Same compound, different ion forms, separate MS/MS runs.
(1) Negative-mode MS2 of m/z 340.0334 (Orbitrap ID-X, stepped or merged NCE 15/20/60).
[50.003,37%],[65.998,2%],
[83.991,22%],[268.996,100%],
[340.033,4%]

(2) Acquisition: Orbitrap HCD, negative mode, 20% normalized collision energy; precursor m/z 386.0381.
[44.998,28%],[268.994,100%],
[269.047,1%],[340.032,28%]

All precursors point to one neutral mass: 341.0407 from 340.0334 as [M-H]-, 341.0399 from 386.0381 as [M+HCOO]-.
formula: C14H13ClFN3O2S
fragments: from the [M+HCOO]- precursor, 340.032 C14H12ClFN3O2S-
smiles: CCNC(=O)c1nc(C(=O)NCc2ccc(F)c(Cl)c2)cs1
